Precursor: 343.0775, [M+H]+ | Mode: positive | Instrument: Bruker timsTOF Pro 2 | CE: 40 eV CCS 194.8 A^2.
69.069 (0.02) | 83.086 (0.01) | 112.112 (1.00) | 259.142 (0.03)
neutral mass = 342.0695
formula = C14H13ClF2N4O2
rdbe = 9
smiles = O=C(c1cc(F)c(Cl)cc1F)N1CCC(O)(Cn2ccnn2)C1
